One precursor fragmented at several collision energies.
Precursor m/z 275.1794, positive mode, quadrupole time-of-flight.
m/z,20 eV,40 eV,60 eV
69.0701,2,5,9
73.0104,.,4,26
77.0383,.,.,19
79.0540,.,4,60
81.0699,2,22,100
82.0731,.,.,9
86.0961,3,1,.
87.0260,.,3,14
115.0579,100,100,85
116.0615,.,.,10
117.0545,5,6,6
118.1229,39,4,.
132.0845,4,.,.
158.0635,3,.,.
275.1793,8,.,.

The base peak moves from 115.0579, C6H11S+, at the lowest energy to 81.0699, C6H9+, at the highest.
- State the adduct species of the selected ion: [M+H]+
- Top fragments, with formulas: 118.1229 C6H16NO+, 115.0579 C6H11S+, 87.0260 C4H7S+, 81.0699 C6H9+, 79.0540 C6H7+, 73.0104 C3H5S+
- Formula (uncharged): C13H26N2O2S
- Any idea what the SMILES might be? COCC(NC(=O)NCC1(C)CCCS1)C(C)C
